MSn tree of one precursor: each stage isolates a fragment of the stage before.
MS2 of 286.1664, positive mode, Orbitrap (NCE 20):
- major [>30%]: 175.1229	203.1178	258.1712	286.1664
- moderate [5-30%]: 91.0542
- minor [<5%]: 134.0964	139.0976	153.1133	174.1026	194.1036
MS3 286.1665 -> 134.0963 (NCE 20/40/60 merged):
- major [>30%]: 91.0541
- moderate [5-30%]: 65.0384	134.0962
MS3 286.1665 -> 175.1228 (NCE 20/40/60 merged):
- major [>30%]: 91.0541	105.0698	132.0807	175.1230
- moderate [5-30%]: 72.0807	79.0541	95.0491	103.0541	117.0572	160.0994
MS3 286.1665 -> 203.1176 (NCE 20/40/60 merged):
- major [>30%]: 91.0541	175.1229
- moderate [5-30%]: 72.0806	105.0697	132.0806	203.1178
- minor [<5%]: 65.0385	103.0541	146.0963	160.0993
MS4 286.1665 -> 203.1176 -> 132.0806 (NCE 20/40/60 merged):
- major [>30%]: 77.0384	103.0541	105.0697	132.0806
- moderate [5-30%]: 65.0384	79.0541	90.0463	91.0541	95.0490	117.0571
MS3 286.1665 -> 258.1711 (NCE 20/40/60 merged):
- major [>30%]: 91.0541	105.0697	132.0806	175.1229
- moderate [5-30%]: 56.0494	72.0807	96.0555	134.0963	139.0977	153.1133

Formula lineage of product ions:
C15H20N5O+ -(C6H8N4O)-> C9H12N+
C15H20N5O+ -(C4H5N3O)-> C11H15N2+
C15H20N5O+ -(C3H5N3)-> C12H15N2O+ -(C3H5NO)-> C9H10N+
C15H20N5O+ -(CO)-> C14H20N5+
Q: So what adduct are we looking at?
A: [M+H]+
Q: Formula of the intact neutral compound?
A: C15H19N5O
Q: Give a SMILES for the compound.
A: Cn1ncnc1CN1CCN(Cc2ccccc2)C(=O)C1
